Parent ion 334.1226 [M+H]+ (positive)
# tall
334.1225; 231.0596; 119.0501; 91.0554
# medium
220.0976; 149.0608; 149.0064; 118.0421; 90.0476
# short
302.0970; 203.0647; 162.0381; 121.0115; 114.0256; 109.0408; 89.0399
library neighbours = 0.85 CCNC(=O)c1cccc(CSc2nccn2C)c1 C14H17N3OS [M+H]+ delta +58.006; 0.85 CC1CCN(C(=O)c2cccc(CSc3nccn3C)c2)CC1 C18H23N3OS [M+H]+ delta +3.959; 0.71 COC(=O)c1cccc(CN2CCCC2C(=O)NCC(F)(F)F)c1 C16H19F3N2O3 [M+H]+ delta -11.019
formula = C16H19N3O3S
fragments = 231.0596 C12H11N2OS+; 220.0976 C12H14NO3+; 149.0064 C8H5OS+; 119.0501 C8H7O+; 91.0554 C7H7+
diagnostic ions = 91.0554 = benzyl/tropylium
smiles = COC(=O)CCNC(=O)c1cccc(CSc2nccn2C)c1
name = methyl 3-[(3-{[(1-methyl-1H-imidazol-2-yl)sulfanyl]methyl}phenyl)formamido]propanoate
instrument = Bruker timsTOF Pro 2
collision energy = stepped 20/40/60 eV
ccs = 175.2
